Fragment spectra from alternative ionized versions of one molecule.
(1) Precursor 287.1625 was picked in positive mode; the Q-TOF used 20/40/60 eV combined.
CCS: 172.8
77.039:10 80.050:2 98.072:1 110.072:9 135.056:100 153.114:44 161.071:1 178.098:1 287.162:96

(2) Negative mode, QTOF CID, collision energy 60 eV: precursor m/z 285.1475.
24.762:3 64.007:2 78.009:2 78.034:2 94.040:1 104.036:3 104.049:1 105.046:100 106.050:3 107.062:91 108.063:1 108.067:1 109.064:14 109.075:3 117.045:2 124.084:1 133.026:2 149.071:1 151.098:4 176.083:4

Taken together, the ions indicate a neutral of 286.1552 from 287.1625 as [M+H]+, 286.1548 from 285.1475 as [M-H]-.
Which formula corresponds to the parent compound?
C14H18N6O
Label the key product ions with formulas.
from the [M+H]+ precursor, 153.114 C7H13N4+; 135.056 C7H7N2O+; 110.072 C5H8N3+
Chemical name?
7-{1H,4H,5H,6H-cyclopenta[c]pyrazole-3-carbonyl}-3-ethyl-5H,6H,7H,8H-[1,2,4]triazolo[4,3-a]pyrazine
Connectivity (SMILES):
C1CN(C(=O)c2n[nH]c3c2CCC3)Cc2nnc(CC)n21
